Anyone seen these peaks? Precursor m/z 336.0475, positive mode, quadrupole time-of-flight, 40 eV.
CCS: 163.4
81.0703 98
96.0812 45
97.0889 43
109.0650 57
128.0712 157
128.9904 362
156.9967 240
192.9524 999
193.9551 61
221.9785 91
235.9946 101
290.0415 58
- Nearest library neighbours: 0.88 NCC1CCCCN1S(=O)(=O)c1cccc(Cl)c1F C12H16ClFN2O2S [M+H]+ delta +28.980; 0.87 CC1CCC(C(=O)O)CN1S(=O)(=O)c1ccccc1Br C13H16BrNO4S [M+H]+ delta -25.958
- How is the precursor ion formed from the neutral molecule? [M+H]+
- Top-ranked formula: C13H15ClFNO4S
- Rings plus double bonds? 6
- Structural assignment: CC1CCC(C(=O)O)CN1S(=O)(=O)c1cccc(Cl)c1F
- Compound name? 1-(3-chloro-2-fluorobenzenesulfonyl)-6-methylpiperidine-3-carboxylic acid
